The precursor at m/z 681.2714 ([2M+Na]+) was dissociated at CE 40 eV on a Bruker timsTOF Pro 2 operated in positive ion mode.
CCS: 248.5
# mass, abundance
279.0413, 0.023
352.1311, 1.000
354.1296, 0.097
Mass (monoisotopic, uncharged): 329.1409. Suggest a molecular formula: C14H23N3O4S.
